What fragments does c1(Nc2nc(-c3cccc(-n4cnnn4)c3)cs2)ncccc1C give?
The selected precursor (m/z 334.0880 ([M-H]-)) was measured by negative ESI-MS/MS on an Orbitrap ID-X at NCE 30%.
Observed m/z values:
abundant [above 30% of base peak]	132.0559,173.0169 [C9H5N2S-],199.0200,258.0773,306.0807
less abundant [5-30%]	214.0309,272.0932,274.1088
